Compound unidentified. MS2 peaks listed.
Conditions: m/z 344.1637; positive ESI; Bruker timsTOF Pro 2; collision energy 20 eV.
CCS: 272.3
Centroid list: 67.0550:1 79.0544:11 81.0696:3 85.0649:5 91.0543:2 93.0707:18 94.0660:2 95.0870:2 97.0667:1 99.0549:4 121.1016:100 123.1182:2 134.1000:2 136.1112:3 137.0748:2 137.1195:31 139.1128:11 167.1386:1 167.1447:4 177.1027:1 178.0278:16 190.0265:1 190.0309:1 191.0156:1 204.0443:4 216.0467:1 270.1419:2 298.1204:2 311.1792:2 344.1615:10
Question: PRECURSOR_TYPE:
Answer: [M+H]+
Question: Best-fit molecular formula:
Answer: C15H25N3O4S
Question: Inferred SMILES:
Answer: CCOC1CC(NS(=O)(=O)c2c(N)noc2C)C12CCCCC2
